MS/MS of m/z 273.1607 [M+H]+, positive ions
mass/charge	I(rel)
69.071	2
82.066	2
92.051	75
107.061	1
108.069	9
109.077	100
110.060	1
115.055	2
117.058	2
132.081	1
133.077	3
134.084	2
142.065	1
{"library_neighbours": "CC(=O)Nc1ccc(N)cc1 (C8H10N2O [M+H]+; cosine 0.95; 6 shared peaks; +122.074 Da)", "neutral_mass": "272.1525", "formula": "C16H20N2O2", "precursor_ion": "C16H21N2O2+", "fragments": "109.077 C6H9N2+, 108.069 C6H8N2+, 92.051 C6H6N+", "smiles": "C1CC1C(=O)Nc1cccc(NC(=O)C2CCCC2)c1", "instrument": "Bruker timsTOF Pro 2", "collision_energy": "60 eV"}
